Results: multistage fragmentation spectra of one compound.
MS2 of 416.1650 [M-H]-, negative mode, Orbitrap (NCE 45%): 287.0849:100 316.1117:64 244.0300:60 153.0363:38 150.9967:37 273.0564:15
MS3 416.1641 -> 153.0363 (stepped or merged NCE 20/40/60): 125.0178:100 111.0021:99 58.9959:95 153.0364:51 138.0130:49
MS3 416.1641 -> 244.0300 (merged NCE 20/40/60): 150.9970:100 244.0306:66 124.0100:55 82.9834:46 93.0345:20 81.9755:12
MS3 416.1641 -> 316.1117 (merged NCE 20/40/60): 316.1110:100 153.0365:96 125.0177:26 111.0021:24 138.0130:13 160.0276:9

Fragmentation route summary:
C21H26N3O4S- -(C15H19O4)-> C6H7N3S-
C21H26N3O4S- -(C9H18NO2)-> C12H8N2O2S-
C21H26N3O4S- -(C5H8O2)-> C16H18N3O2S-
Q: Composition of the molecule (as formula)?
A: C21H27N3O4S
Q: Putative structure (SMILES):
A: CC(C)Oc1ccc(C(=O)Nc2nc3c(s2)CN(C(=O)OC(C)(C)C)CC3)cc1
Q: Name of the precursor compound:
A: autogramin-2
